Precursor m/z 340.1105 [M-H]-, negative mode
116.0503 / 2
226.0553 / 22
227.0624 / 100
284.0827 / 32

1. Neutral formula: C18H16FN3O3
2. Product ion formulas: 227.0624 C13H8FN2O-, 226.0553 C13H7FN2O-
3. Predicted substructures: amide; benzene ring; aryl fluoride
4. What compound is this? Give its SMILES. CCC(=O)NCC(=O)Nc1ccc2nc(-c3ccc(F)cc3)oc2c1
5. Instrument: Bruker timsTOF Pro 2
6. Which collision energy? 40 eV
7. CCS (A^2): 197.2
